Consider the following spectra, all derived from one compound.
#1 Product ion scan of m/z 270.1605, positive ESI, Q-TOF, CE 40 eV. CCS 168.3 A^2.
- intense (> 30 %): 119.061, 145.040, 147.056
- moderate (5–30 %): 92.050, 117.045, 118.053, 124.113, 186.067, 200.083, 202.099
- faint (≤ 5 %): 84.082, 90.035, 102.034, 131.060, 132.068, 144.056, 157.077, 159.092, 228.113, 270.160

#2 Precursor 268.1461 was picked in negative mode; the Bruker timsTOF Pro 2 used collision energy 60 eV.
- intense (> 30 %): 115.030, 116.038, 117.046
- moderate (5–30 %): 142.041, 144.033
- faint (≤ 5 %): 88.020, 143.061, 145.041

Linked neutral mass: 269.1532 from 270.1605 as [M+H]+; 269.1534 from 268.1461 as [M-H]-
1. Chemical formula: C16H19N3O
2. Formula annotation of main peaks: from the [M+H]+ precursor, 147.056 C8H7N2O+; 145.040 C8H5N2O+; 124.113 C8H14N+; 119.061 C7H7N2+; 118.053 C7H6N2+
3. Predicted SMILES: C=CCN(C(=O)c1c[nH]c2ncccc12)C1CCCC1
